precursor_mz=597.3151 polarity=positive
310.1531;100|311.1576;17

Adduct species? [2M+Na]+. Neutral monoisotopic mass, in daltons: 287.1634. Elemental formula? C16H21N3O2. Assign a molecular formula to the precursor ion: C32H42N6NaO4+. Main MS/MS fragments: 310.1531 C16H21N3NaO2+. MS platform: Bruker timsTOF Pro 2. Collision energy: 40 eV. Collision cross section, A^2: 237.6.
